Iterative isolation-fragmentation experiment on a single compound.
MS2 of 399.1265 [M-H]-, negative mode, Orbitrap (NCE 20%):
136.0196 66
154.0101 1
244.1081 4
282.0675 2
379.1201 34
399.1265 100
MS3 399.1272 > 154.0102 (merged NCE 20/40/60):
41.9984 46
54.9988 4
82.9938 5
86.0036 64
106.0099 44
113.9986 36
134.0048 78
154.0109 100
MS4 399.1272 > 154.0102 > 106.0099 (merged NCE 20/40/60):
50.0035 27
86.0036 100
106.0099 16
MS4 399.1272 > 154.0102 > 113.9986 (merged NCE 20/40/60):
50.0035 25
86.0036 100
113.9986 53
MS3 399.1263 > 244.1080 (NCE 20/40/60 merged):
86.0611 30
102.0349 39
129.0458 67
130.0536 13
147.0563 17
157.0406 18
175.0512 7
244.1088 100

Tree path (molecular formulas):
C20H17F2N4O3- -(C7H3F2NO)-> C13H14N3O2-
1. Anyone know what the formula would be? C20H18F2N4O3
2. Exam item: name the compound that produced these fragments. N-(2,4-DIFLUOROPHENYL)-2-[3-(MORPHOLINE-4-CARBONYL)-1H-INDAZOL-1-YL]ACETAMIDE
3. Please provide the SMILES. O=C(Cn1nc(C(=O)N2CCOCC2)c2ccccc21)Nc1ccc(F)cc1F
